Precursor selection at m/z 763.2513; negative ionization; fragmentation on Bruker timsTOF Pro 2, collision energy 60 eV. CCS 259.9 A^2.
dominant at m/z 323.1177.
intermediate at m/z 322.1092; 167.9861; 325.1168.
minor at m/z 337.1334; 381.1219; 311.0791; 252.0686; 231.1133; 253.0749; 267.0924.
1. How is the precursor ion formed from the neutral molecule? [2M-H]-
2. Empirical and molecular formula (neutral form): C18H23ClN2O5
3. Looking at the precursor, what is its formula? C36H45Cl2N4O10-
4. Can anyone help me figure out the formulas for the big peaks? 167.9861 C7H3ClNO2-
5. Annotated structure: C1(C(=O)Nc2ccc(OCC(=O)O)c(Cl)c2)CCCCN1C(=O)CCC
